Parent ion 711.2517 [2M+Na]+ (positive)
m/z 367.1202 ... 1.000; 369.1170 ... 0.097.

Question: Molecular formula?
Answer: C17H20N4O2S
Question: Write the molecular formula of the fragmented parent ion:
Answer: C34H40N8NaO4S2+
Question: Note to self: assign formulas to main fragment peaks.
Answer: 367.1202 C17H20N4NaO2S+
Question: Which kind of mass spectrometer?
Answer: Bruker timsTOF Pro 2
Question: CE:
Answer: 40 eV
Question: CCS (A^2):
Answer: 260.4
